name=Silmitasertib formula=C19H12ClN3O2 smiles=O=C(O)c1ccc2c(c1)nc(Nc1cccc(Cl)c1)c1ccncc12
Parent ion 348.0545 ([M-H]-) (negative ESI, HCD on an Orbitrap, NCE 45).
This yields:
mass <- c(267.0786, 268.0868, 277.0525, 300.0762, 304.0635, 348.0529)
h <- c(129, 901, 139, 128, 1000, 883)
